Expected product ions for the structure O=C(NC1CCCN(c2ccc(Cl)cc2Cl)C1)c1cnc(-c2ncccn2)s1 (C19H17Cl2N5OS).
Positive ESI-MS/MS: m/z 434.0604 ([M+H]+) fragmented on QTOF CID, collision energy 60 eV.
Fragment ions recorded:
dominant [over 30%] | 228.035 [C11H12Cl2N+], 190.007 [C8H4N3OS+], 171.972 [C7H4Cl2N+], 164.028 [C7H6N3S+], 162.012 [C7H4N3S+]
intermediate [5 to 30%] | 200.003 [C9H8Cl2N+], 192.058 [C11H11ClN+], 186.995, 185.988 [C8H6Cl2N+], 173.988 [C7H6Cl2N+], 144.961 [C6H3Cl2+], 120.056
CCS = 203.9
